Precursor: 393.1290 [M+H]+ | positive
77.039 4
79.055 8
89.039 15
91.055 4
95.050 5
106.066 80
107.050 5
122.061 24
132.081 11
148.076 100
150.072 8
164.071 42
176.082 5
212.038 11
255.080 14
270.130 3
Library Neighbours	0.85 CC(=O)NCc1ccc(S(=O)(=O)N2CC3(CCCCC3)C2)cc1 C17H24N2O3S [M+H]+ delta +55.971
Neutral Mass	392.1206
Formula	C19H21FN2O4S
Fragments	150.072 C9H9FN+; 148.076 C9H10NO+; 132.081 C9H10N+
Rdbe	10
Smiles	CC(=O)NCc1ccc(S(=O)(=O)N2CCOCC2c2cccc(F)c2)cc1
Instrument	Bruker timsTOF Pro 2
Collision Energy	40 eV
Ccs	189.6
